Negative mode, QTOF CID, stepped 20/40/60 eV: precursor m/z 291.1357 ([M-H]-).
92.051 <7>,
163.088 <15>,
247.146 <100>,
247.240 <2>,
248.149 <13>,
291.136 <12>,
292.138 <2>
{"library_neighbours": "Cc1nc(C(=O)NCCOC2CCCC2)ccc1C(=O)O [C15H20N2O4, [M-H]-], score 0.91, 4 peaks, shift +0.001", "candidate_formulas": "C12H21FN2O5 (-1.6 ppm), C8H17F5N6 (-1.7 ppm), C15H20N2O4 (+2.3 ppm), C14H25ClO4 (-4.0 ppm), C10H20F4N2O3 (+6.7 ppm); 23 CHNOPSFCl formulas within 10 ppm", "formula": "C15H20N2O4", "precursor_ion": "C15H19N2O4-", "fragments": "247.146 C14H19N2O2-; 163.088 C9H11N2O-; 92.051 C6H6N-", "neutral_losses": "CO2 (carbon dioxide) to 247.146", "smiles": "CCN(CC1CCCO1)C(=O)c1ccc(C(=O)O)c(C)n1"}
